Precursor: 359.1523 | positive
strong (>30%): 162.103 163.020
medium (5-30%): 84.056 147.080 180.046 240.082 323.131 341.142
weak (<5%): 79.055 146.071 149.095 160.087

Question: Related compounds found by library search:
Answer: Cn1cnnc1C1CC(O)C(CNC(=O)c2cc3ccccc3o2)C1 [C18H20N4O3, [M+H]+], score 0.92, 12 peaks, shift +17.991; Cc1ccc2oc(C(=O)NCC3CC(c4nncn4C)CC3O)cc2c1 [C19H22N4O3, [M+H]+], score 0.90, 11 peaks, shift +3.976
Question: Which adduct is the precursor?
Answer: [M+H]+
Question: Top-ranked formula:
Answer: C18H19FN4O3
Question: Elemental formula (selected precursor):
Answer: C18H20FN4O3+
Question: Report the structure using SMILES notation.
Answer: Cn1cnnc1C1CC(O)C(CNC(=O)c2cc3cccc(F)c3o2)C1
Question: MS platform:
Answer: Bruker timsTOF Pro 2
Question: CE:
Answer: 40 eV
Question: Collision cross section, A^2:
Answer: 186.9
